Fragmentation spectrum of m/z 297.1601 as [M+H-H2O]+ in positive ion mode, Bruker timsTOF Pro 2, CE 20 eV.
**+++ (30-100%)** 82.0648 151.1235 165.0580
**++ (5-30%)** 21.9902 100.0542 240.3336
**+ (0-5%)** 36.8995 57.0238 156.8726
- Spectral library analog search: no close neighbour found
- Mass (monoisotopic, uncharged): 314.1630
- What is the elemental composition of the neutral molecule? C18H22N2O3
- Product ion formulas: 151.1235 C9H15N2+; 82.0648 C5H8N+
- Predicted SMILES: COc1ccc(OC)c(C(=O)N2CCC(n3cccc3)CC2)c1
